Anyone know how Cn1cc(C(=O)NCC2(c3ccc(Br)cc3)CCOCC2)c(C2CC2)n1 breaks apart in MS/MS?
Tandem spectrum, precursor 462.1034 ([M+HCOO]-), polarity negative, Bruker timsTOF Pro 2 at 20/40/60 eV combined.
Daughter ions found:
78.919(34) Br-, 239.008(15) C11H12BrO-, 416.097(100) C20H23BrN3O2-
Collision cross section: 203.3
